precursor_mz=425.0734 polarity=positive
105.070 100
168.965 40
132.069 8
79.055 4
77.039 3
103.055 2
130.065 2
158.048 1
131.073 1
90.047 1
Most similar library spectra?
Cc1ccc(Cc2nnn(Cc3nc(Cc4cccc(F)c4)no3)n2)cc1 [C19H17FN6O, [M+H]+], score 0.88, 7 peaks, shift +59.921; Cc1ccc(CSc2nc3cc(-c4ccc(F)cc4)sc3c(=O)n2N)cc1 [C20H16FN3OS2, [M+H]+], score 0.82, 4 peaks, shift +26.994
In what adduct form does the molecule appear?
[M+H]+
Empirical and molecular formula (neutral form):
C19H17BrN6O
What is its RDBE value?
14
Identify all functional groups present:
benzene ring, aryl bromide
2D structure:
Cc1ccc(Cc2nnn(Cc3nc(Cc4cccc(Br)c4)no3)n2)cc1
Instrument:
Bruker timsTOF Pro 2
Which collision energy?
40 eV
